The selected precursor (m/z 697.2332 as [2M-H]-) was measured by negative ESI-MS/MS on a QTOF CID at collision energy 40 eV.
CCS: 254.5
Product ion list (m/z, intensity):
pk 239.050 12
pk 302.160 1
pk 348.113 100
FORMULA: C15H19N5O3S
SMILES: CCc1nnc2n1CCN(C(=O)c1ccc(C)c(S(N)(=O)=O)c1)C2
